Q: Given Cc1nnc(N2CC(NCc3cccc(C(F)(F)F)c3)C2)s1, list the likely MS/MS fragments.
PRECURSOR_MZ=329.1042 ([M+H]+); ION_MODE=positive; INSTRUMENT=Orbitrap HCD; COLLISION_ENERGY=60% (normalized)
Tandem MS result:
>30%: 159.0416 [C8H6F3+]
5-30%: 42.0338 [C2H4N+] 58.9949 69.0445 [C3H5N2+] 71.9901 86.0057 99.0010 [C3H3N2S+] 109.0447 [C7H6F+] 128.0276 [C4H6N3S+] 154.0433 [C6H8N3S+]
<5%: 59.9901 113.0167 [C4H5N2S+] 116.0276 [C3H6N3S+] 142.0434 [C5H8N3S+]
